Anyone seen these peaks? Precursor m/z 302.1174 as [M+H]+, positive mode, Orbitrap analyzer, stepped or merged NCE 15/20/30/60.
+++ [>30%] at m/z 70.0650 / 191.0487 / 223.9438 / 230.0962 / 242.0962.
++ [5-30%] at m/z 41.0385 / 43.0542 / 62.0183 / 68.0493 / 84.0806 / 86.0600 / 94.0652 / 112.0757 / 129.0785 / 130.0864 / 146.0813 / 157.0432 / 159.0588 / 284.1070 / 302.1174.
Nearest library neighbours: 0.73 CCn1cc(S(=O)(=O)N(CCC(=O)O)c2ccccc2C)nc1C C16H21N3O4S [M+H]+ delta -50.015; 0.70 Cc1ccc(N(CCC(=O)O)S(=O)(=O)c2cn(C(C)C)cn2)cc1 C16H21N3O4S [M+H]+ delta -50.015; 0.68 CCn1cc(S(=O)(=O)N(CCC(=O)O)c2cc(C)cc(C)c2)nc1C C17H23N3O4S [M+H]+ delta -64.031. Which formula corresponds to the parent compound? C12H19N3O4S. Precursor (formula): C12H20N3O4S+. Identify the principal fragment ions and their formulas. 284.1070 C12H18N3O3S+, 242.0962 C10H16N3O2S+, 230.0962 C9H16N3O2S+, 129.0785 C6H11NO2+, 70.0650 C4H8N+. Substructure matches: carboxylic acid, sulfonamide, imidazole. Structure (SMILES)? CC(C)c1ncc(S(=O)(=O)N(CCC(=O)O)C2CC2)[nH]1.
